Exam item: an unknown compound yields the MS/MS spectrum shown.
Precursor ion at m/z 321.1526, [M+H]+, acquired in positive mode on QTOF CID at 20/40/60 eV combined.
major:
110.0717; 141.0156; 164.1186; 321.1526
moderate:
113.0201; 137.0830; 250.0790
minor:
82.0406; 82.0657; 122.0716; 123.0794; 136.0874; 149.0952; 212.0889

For [M+H]+ the neutral molecule weighs 321.1526 - 1.0073 = 320.1453.
Formula: C16H18F2N4O, +1.4 ppm, RDBE 9 (one of 38 candidates at 10 ppm).
Product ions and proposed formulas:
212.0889 C11H12F2NO+, loss of C5H7N3
164.1186 C9H14N3+, loss of C7H5F2NO
141.0156 C7H3F2O+, loss of C9H16N4
113.0201 C6H3F2+, loss of C10H16N4O
110.0717 C5H8N3+, loss of C11H11F2NO
Structure: C1CCn2c1nnc2C(NC(=O)c1cc(F)ccc1F)C(C)C (C16H18F2N4O).
